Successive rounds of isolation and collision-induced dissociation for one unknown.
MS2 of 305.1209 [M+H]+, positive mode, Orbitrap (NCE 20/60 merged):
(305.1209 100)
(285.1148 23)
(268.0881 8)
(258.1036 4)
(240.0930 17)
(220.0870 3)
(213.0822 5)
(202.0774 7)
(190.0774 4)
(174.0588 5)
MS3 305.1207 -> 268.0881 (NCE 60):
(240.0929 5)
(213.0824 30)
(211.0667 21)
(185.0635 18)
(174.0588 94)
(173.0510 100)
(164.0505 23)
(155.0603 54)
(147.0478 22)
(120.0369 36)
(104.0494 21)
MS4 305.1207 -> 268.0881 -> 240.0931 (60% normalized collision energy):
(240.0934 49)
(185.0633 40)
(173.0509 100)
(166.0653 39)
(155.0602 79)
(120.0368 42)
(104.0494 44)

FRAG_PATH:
C15H15F2N4O+ -(FH4N)-> C15H11FN3O+ -(CO)-> C14H11FN3+
Molecular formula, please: C15H14F2N4O. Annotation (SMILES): NC(=O)C1(F)CCN(c2ncnc(-c3ccccc3)c2F)C1. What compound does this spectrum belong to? 3-fluoro-1-(5-fluoro-6-phenylpyrimidin-4-yl)pyrrolidine-3-carboxamide.
